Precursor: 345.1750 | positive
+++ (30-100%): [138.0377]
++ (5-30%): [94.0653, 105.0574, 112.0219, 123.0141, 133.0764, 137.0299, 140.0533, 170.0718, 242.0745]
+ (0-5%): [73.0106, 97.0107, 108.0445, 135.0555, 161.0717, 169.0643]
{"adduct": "[M+H]+", "neutral_mass": "344.1671", "formula": "C18H24N4OS", "name": "N-[3-(4-methyl-1,3-thiazol-2-yl)propyl]-3-(piperidine-1-carbonyl)pyridin-2-amine", "smiles": "Cc1csc(CCCNc2ncccc2C(=O)N2CCCCC2)n1", "instrument": "Bruker timsTOF Pro 2", "collision_energy": "60 eV", "ccs": "184.6"}
